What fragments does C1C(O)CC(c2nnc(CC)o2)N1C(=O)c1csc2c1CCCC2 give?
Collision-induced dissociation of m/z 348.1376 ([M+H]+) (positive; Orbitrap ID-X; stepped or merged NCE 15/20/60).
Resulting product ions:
58.9948 5
68.0493 92 C4H6N+
97.0104 7 C5H5S+
103.0540 9
135.0262 5 C8H7S+
137.0419 27 C8H9S+
165.0369 100 C9H9OS+
348.1375 13 C17H22N3O3S+
